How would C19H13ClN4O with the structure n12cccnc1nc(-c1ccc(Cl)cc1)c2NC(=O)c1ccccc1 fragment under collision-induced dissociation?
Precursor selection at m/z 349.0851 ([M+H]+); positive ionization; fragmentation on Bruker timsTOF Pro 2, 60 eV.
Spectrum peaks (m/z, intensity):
244.0512	5
243.0450	3	C12H8ClN4+
216.0340	3
209.0828	2	C12H9N4+
182.0728	6
165.0228	12
150.0115	3
138.0113	6
105.0342	75	C7H5O+
80.0374	30
79.0299	3
77.0393	100	C6H5+
CCS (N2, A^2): 183.3
